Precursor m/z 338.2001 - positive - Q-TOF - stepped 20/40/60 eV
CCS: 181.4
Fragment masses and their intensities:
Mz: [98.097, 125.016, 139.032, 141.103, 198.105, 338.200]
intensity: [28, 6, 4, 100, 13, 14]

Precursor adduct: [M+H]+. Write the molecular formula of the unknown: C18H28ClN3O. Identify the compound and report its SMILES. CC(C)(CNC(=O)NCC1CCNCC1)Cc1cccc(Cl)c1.
